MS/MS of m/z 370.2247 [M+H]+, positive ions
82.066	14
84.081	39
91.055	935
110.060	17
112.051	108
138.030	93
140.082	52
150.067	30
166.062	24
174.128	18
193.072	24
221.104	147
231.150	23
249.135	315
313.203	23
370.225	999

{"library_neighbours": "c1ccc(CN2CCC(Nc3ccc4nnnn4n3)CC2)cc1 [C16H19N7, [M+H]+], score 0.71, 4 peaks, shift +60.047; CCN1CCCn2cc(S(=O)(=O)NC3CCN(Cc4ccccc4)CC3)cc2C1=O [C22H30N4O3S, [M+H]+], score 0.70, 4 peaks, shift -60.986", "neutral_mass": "369.2165", "formula": "C20H27N5O2", "precursor_ion": "C20H28N5O2+", "fragments": "249.135 C12H17N4O2+; 221.104 C10H13N4O2+; 140.082 C6H10N3O+; 112.051 C4H6N3O+; 91.055 C7H7+", "name": "N-benzyl-4-[(6-ethoxypyrimidin-4-yl)amino]-N-methylpiperidine-1-carboxamide", "smiles": "CCOc1cc(NC2CCN(C(=O)N(C)Cc3ccccc3)CC2)ncn1", "instrument": "Bruker timsTOF Pro 2", "collision_energy": "20/40/60 eV combined", "ccs": "186.3"}
